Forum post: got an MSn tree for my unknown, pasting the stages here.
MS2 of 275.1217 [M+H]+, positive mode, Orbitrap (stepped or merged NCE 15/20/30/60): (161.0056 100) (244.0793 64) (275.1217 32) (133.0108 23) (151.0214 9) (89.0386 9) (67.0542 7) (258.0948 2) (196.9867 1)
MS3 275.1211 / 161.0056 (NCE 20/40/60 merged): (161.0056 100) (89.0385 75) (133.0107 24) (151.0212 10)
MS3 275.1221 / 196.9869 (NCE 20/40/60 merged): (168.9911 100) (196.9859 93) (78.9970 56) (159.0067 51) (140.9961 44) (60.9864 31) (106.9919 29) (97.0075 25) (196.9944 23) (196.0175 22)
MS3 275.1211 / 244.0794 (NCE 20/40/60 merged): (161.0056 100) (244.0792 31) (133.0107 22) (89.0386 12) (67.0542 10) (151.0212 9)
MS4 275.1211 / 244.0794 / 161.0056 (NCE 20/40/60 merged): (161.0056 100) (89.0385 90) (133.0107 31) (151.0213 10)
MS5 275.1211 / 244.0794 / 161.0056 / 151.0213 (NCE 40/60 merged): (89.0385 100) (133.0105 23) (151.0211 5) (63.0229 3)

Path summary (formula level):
C15H19N2OS+, minus C6H14N2 gives C9H5OS+
C15H19N2OS+, minus CH5N gives C14H14NOS+, minus C5H9N gives C9H5OS+
Formula	C15H18N2OS
Smiles	CN(C(=O)c1cc2ccccc2s1)C(CN)C1CC1
